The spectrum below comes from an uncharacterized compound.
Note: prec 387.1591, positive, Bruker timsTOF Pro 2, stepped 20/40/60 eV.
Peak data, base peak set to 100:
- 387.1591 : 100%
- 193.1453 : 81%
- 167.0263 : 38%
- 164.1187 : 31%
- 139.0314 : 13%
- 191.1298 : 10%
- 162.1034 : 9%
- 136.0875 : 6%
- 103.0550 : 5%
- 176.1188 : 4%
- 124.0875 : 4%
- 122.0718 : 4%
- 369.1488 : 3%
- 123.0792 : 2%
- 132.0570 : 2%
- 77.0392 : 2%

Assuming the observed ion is [M+H]+, M is 387.1591 - 1.0073 = 386.1518 Da.
formula_candidates=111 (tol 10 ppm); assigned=C20H23ClN4O2; error=+2.3 ppm; rdbe=11
Breaking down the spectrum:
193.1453 C10H17N4+, loss of C10H7ClO2
191.1298 C10H15N4+, loss of C10H9ClO2
176.1188 C10H14N3+, loss of C10H10ClNO2
167.0263 C9H8ClO+, loss of C11H16N4O
164.1187 C9H14N3+, loss of C11H10ClNO2
162.1034 C9H12N3+, loss of C11H12ClNO2
139.0314 C8H8Cl+, loss of C12H16N4O2
136.0875 C7H10N3+, loss of C13H14ClNO2
103.0550 C8H7+, loss of C12H17ClN4O2
What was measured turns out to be O=C(Cc1cc(Cl)cc2c1OCC2)N1CCCC(c2n[nH]c(C3CC3)n2)C1, i.e. C20H23ClN4O2.
